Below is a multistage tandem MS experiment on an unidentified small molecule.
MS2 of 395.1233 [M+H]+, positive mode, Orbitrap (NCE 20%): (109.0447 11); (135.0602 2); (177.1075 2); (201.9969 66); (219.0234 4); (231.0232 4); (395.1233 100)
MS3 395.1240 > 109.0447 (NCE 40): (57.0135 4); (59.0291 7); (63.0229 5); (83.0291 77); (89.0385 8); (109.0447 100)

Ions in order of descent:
C19H21F2N2O3S+ -(C12H15FN2O3S)-> C7H6F+
Q: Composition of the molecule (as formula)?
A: C19H20F2N2O3S
Q: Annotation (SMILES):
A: NS(=O)(=O)c1cc(C(=O)N2CCCCC2Cc2ccc(F)cc2)ccc1F
